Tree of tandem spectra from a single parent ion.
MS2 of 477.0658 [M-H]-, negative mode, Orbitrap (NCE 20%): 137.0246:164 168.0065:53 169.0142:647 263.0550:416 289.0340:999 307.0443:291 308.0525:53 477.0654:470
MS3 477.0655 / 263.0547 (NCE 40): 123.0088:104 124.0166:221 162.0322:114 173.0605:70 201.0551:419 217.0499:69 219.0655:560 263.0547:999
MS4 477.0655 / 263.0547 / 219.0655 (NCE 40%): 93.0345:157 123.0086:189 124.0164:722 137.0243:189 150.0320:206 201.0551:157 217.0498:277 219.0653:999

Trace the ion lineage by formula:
C21H17O13-, minus C8H6O7 gives C13H11O6-, minus CO2 gives C12H11O4-
formula: C21H18O13
class: Benzene and substituted derivatives / Benzoic acids and derivatives
smiles: O=C(O)C1=CC(OC(=O)c2cc(O)c(O)c(O)c2)C(O)C(OC(=O)c2cc(O)c(O)c(O)c2)C1
name: 3,5-Di-O-galloylshikimic acid
reported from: Castanopsis sieboldii, Castanopsis cuspidata
